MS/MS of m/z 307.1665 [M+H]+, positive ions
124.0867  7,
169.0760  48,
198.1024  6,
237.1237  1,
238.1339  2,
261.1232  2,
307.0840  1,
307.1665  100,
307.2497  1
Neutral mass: 306.1593
What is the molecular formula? C17H18N6
Exercise: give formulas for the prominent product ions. 198.1024 C12H12N3+, 169.0760 C11H9N2+, 124.0867 C6H10N3+
functional_groups: tertiary amine, benzene ring, pyrimidine
In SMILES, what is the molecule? c1ncc(-c2ccc(CN3CC(Cn4cncn4)C3)cc2)cn1
MS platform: Orbitrap ID-X
Which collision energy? 20% (normalized)
